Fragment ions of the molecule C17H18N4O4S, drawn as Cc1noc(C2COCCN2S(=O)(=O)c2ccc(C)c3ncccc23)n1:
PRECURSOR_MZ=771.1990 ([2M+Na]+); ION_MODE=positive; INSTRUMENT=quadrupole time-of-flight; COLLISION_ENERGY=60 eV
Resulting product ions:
- '142.065': 0.469 "C10H8N+"
- '148.051': 0.028
- '190.027': 0.031
- '190.032': 0.027 "C10H8NOS+"
- '207.040': 0.050
- '208.033': 0.029
- '227.116': 0.036
- '397.094': 1.000 "C17H18N4NaO4S+"
